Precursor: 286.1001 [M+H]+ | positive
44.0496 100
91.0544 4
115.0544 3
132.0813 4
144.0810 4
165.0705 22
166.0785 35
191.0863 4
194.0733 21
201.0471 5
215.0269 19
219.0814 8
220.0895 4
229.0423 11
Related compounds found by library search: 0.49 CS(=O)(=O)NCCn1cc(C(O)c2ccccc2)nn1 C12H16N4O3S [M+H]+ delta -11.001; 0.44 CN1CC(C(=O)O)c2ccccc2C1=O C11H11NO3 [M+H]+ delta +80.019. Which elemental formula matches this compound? C17H16ClNO. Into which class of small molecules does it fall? Dibenzoxepines. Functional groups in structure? tertiary amine, benzene ring, pyrrolidine, aryl chloride. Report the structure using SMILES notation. CN1CC2c3ccccc3Oc3ccc(Cl)cc3C2C1. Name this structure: Asenapine. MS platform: Orbitrap ID-X. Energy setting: NCE 60.
